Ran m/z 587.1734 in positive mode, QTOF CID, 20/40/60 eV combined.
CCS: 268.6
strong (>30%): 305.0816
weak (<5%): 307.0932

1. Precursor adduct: [2M+Na]+
2. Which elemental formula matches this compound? C15H11FN4O
